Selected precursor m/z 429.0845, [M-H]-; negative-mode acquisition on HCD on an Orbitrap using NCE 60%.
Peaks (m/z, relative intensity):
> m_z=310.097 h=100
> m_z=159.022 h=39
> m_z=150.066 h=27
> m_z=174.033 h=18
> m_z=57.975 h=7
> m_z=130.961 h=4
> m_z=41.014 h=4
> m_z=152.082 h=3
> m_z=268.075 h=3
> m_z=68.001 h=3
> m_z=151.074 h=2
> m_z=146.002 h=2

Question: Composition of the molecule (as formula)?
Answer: C15H22N6O3S3
Question: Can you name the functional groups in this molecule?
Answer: amide, sulfonamide, thioether, piperidine, imidazole
Question: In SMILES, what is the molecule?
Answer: CCSc1nnc(NC(=O)C2CCN(S(=O)(=O)c3cn(CC)cn3)CC2)s1
Question: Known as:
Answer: 1-[(1-ETHYL-1H-IMIDAZOL-4-YL)SULFONYL]-N-[5-(ETHYLSULFANYL)-1,3,4-THIADIAZOL-2-YL]PIPERIDINE-4-CARBOXAMIDE
